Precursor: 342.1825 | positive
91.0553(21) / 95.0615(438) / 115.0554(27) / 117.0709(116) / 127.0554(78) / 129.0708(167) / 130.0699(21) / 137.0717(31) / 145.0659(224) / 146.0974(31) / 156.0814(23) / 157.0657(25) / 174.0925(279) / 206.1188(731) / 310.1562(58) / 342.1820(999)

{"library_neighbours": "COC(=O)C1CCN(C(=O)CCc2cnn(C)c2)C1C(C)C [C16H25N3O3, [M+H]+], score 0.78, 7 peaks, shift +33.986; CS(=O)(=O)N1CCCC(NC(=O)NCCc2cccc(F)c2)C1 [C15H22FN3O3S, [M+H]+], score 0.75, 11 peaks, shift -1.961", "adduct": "[M+H]+", "candidate_formulas": "C9H21F6N7 (-3.0 ppm), C10H28N7O2PS (-3.1 ppm), C19H23N3O3 (+3.8 ppm); 40 CHNOPSFCl formulas within 10 ppm", "formula": "C19H23N3O3", "rdbe": "10", "smiles": "N1(C(=O)CCc2cnn(C)c2)CC(C(=O)OC)C(c2ccccc2)C1", "instrument": "Bruker timsTOF Pro 2", "collision_energy": "20/40/60 eV combined", "ccs": "180.8"}
